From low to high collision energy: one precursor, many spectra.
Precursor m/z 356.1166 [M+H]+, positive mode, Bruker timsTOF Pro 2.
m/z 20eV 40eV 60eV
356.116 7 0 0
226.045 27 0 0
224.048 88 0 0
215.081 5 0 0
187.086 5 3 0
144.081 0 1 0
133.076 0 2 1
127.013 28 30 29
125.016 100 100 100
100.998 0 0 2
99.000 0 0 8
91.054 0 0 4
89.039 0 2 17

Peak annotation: 125.016 C7H6Cl+; 89.039 C7H5+. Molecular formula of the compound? C19H18ClN3O2. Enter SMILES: Cc1ccc(-c2noc(CCC(=O)NCc3cccc(Cl)c3)n2)cc1.
